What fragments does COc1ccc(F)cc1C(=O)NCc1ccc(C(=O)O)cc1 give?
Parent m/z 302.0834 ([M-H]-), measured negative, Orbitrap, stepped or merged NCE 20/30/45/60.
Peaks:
41.998:40 95.030:23 104.050:2 111.025:5 123.024:3 125.040:8 151.019:4 168.046:14 243.069:3 258.092:54 302.082:100
